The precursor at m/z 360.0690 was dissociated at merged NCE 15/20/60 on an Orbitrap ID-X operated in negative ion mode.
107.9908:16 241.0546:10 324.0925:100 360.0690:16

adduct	[M+Cl]-
candidate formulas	C16H15N5OS (-0.4 ppm), C13H16FN5O2S (-3.9 ppm), C11H19NO10 (-4.0 ppm), C17H16N3O2P (+4.9 ppm); 29 CHNOPSFCl formulas within 5 ppm
formula	C16H15N5OS
fragments	324.0925 C16H14N5OS-; 241.0546 C12H9N4S-
smiles	C1(NC(=O)CNc2nc(-c3ccccn3)nc3sccc23)CC1
